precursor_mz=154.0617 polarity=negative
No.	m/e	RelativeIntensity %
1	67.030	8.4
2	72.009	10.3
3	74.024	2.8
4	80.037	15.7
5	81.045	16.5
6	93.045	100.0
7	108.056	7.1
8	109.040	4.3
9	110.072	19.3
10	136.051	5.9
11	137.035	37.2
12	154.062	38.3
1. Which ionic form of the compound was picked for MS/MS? [M-H]-
2. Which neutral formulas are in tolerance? C6H9N3O2 (-3.2 ppm)
3. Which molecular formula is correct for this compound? C6H9N3O2
4. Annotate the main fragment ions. 137.035 C6H5N2O2-, 110.072 C5H8N3-, 108.056 C5H6N3-, 93.045 C5H5N2-, 81.045 C4H5N2-, 80.037 C4H4N2-, 72.009 C2H2NO2-, 67.030 C3H3N2-
5. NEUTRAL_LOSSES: H3N (ammonia) to 137.035; CO2 (carbon dioxide) to 110.072; CH2O2 (formic acid (or H2O + CO)) to 108.056
6. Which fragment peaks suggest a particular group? 74.024 = glycinate
7. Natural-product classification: Amino acids and Peptides > Small peptides
8. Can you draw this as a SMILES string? NC(Cc1cnc[nH]1)C(=O)O
9. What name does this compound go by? L-histidine
10. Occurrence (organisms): Caenorhabditis elegans, Phaseolus vulgaris and others
11. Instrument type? Orbitrap ID-X
12. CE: 30% (normalized)
